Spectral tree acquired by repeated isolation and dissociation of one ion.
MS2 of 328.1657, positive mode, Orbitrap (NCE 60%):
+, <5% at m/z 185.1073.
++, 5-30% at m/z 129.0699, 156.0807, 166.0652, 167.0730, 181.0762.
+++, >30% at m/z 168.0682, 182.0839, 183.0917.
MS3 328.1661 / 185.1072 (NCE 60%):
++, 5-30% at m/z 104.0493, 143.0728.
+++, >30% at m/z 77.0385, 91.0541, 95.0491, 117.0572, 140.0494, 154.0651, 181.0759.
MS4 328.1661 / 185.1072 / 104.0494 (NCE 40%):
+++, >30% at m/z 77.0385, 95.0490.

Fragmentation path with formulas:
C18H22N3O3+, minus C6H9NO3 gives C12H13N2+
Question: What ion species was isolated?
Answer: [M+H]+
Question: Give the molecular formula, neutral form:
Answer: C18H21N3O3
Question: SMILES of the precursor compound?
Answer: O=C(NCC1COCCO1)c1cnn(-c2ccccc2)c1C1CC1
